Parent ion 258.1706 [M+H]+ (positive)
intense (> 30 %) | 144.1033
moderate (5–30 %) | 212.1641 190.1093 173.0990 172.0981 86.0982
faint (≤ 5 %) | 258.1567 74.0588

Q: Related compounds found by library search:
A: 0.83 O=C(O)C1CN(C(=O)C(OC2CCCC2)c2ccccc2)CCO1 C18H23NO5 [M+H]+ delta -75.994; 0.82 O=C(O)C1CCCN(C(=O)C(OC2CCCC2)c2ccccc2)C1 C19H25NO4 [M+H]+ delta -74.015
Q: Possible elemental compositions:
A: C13H23NO4 (+2.4 ppm), C14H24FNS (+7.7 ppm), C13H24ClN3 (-9.9 ppm); 5 CHNOPSFCl formulas within 10 ppm
Q: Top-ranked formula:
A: C13H23NO4
Q: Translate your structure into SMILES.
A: CC(C)(C)C(NC(=O)COC1CCCC1)C(=O)O
Q: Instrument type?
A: Bruker timsTOF Pro 2
Q: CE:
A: 20 eV
Q: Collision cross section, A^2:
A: 160.9
